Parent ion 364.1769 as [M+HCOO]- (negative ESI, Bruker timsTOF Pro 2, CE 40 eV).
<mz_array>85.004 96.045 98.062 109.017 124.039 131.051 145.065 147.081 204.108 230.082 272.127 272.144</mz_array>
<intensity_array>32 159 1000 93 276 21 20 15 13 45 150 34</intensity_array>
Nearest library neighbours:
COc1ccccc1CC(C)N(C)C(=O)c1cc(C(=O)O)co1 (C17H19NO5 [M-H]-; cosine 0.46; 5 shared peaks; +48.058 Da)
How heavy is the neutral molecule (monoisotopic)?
319.1784
What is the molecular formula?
C18H25NO4
RDBE:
7
Assigned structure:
CCOC1CC(O)(CNC(=O)C2CCc3ccc(OC)cc32)C1
